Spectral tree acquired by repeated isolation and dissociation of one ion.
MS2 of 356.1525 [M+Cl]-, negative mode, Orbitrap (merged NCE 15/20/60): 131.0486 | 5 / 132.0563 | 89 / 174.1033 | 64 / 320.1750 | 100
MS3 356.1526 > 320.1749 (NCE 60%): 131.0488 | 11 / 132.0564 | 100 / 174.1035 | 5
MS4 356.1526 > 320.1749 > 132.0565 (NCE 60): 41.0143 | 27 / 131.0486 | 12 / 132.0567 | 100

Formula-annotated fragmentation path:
C20H23ClN3O- -(ClH)-> C20H22N3O- -(C13H16O)-> C7H6N3-
Formula: C20H23N3O
Smiles: C=CCc1cccc(CNc2nc3ccccc3n2CCC)c1O
